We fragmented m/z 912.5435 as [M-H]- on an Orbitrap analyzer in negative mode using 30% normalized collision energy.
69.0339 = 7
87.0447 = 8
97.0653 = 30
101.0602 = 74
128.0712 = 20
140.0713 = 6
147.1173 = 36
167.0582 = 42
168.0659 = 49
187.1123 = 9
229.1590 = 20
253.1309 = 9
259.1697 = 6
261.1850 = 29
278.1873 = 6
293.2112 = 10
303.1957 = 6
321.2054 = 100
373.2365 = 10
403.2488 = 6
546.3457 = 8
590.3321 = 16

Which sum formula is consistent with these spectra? C51H79NO13. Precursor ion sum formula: C51H78NO13-. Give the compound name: Seco Rapamycin. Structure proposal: COC(CC1CCC(C)C(O)(C(=O)C(=O)N2CCCCC2C(=O)O)O1)C(C)=CC=CC=CC(C)CC(C)C(=O)C(OC)C(O)C(C)=CC(C)C(=O)C=CC(C)CC1CCC(O)C(OC)C1.
